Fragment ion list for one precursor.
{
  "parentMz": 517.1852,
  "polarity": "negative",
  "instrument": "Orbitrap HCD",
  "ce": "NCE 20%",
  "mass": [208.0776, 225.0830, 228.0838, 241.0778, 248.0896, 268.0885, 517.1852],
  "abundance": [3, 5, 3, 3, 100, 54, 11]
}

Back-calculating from [M-H]-, 517.1852 + 1.0073 yields a neutral mass of 518.1925 Da.
214 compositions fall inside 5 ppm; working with C26H26F4N4O3 (-3.1 ppm; RDBE 14).
Key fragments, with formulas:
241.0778 C14H10FN2O-, loss of C12H15F3N2O2
225.0830 C14H10FN2-, loss of C12H15F3N2O3
Which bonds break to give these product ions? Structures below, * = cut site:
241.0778 *N=C(c1ccccc1)c1cccc(F)c1NC(*)=O
Final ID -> NC(=O)C(CC1CC1)C(CCC(F)(F)F)C(=O)NC1N=C(c2ccccc2)c2cccc(F)c2NC1=O | C26H26F4N4O3
